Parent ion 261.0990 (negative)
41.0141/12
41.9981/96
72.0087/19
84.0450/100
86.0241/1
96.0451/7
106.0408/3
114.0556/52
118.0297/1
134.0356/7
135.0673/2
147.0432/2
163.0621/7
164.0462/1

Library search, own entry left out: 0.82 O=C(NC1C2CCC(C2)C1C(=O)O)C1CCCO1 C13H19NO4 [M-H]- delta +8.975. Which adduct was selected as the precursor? [M-H]-. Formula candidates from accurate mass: C12H22O2S2 (+0.6 ppm), C9H18ClF3N2O (+1.1 ppm), C12H14N4O3 (-1.2 ppm), C8H18F3N2O2P (+1.8 ppm), C7H15ClN8O (+2.1 ppm); 9 CHNOPSFCl formulas within 5 ppm. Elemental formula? C12H14N4O3. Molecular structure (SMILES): O=C(NCc1nc(-c2ccco2)n[nH]1)C1CCCO1. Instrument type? Orbitrap ID-X. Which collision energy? NCE 60%.
